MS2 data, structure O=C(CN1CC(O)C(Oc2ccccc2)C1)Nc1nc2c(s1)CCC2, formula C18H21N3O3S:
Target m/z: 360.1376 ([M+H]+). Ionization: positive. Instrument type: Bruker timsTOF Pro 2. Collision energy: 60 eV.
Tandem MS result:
above 30% of base peak: 192.103, 82.066
5-30%: 119.050, 99.068, 98.061, 91.055, 80.050, 68.051
below 5%: 141.049, 126.038, 107.050, 77.039
